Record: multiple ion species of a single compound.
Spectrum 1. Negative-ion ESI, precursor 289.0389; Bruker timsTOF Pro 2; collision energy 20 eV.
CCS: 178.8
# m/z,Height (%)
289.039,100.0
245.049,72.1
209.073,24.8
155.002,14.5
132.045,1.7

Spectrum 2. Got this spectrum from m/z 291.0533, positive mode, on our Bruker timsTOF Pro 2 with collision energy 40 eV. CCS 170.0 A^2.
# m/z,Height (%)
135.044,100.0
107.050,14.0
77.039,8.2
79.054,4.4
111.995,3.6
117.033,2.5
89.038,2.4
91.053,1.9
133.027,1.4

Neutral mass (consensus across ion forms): 290.0462 from 289.0389 as [M-H]-; 290.0460 from 291.0533 as [M+H]+
- MolecularFormula: C14H11ClN2O3
- Dominant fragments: from the [M-H]- precursor, 245.049 C13H10ClN2O-; 209.073 C13H9N2O-; 155.002 C6H4ClN2O-
- 2D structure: O=C(O)c1cccc(CNC(=O)c2ccc(Cl)cn2)c1
